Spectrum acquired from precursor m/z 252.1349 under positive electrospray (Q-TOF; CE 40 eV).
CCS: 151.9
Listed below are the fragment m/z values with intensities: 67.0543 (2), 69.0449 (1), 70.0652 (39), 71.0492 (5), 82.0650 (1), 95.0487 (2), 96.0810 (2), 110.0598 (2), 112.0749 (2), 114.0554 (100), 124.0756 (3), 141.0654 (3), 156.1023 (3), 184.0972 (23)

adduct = [M+H]+
neutral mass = 251.1270
formula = C12H17N3O3
smiles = O=C(O)CC1CCCN1C(=O)CCn1ccnc1
